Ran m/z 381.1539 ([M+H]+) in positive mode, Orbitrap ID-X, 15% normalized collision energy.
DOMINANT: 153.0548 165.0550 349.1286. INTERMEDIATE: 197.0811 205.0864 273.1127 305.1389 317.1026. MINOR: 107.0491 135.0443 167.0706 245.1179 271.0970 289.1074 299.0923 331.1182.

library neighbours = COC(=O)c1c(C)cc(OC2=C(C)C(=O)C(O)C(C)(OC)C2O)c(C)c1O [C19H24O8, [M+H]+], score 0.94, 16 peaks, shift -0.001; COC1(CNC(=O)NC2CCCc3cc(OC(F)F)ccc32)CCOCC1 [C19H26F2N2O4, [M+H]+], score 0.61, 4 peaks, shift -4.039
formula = C19H24O8
class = Benzenoids > Benzene and substituted derivatives > Benzoic acids and derivatives
smiles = COC(=O)c1c(C)cc(O)c(C)c1OC1C(=O)C(C)=C(O)C(O)C1(C)OC
name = methyl 2-(4,5-dihydroxy-6-methoxy-3,6-dimethyl-2-oxocyclohex-3-en-1-yl)oxy-4-hydroxy-3,6-dimethylbenzoate
reported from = Penicillium roseopurpureum
